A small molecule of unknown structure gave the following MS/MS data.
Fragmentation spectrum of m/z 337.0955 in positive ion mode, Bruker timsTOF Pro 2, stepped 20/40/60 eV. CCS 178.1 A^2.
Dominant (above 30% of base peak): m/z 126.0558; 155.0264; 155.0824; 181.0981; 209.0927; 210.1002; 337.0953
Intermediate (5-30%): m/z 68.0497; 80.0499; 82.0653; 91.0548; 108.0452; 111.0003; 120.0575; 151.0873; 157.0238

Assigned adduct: [M+H]+. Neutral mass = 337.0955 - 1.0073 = 336.0882 Da.
Elemental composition C16H17ClN2O4 (+1.6 ppm, RDBE 9), picked from 95 formulas within 10 ppm.
Can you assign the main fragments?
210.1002 C10H14N2O3+, loss of C6H4ClO
209.0927 C10H13N2O3+, loss of C6H5ClO
181.0981 C9H13N2O2+, loss of C7H5ClO2
155.0824 C7H11N2O2+, loss of C9H7ClO2
155.0264 C8H8ClO+, loss of C8H10N2O3
126.0558 C6H8NO2+, loss of C10H10ClNO2
91.0548 C7H7+, loss of C9H11ClN2O4
Fragment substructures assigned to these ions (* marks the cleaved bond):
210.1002 *C(C)C(=O)N1CC(c2cc(CO)on2)C1
209.0927 *C(C)C(=O)N1CC(c2cc(CO)on2)C1
181.0981 *c1cc(C2CN(C(=O)C(*)C)C2)no1
155.0824 *N1CC(c2cc(CO)on2)C1
In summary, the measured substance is CC(Oc1ccccc1Cl)C(=O)N1CC(c2cc(CO)on2)C1, of composition C16H17ClN2O4.
